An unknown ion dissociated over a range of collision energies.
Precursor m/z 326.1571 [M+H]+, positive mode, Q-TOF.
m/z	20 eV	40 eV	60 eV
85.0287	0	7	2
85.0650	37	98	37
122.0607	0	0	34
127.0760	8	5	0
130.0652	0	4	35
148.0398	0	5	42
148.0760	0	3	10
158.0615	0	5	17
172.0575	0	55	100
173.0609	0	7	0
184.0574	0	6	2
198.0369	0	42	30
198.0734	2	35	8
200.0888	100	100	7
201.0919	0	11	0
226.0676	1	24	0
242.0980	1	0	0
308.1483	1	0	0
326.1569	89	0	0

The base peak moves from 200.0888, C10H12F2NO+, at the lowest energy to 172.0575, C8H8F2NO+, at the highest.
Q: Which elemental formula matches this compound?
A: C17H21F2NO3
Q: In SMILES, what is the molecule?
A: O=C(CC1CCCCO1)N1CCCc2cc(OC(F)F)ccc21
